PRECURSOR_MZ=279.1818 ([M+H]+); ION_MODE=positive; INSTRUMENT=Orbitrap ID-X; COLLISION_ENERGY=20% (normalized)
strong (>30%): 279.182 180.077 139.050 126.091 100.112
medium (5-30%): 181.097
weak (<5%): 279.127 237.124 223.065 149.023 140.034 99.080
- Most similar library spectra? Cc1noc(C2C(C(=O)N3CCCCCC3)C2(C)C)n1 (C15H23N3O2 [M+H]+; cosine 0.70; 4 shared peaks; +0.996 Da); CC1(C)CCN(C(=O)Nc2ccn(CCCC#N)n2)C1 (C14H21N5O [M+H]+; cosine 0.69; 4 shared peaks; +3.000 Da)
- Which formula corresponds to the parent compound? C14H22N4O2
- Determine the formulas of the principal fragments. 180.077 C8H10N3O2+; 126.091 C7H12NO+; 100.112 C6H14N+
- Top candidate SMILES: c1(C2CC(NC(=O)N3CCCCCC3)C2)nnc(C)o1
